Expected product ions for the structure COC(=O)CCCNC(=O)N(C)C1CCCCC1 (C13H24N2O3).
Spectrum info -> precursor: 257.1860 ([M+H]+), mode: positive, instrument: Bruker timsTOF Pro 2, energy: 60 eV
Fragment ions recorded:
<mzs>69.0341 79.0551 81.0704 83.0859 86.0603 100.0765 101.0597 112.0753</mzs>
<intensities>12 8 12 100 68 8 9 4</intensities>
